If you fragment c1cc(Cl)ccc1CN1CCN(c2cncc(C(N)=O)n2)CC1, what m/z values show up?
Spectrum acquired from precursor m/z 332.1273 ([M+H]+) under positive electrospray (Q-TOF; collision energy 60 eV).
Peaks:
strong (>30%): 125.016 [C7H6Cl+]
medium (5-30%): 89.039 [C7H5+] 99.000
